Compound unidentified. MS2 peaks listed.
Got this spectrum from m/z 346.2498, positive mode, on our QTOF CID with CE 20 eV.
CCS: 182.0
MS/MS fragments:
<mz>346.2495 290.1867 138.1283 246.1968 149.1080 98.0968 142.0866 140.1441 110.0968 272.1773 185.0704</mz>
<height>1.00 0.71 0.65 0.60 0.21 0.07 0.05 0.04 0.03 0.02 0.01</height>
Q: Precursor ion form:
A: [M+H]+
Q: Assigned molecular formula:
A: C20H31N3O2
Q: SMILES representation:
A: CC(C)(C)OC(=O)NC1CCC(CN(Cc2ccccn2)C2CC2)C1
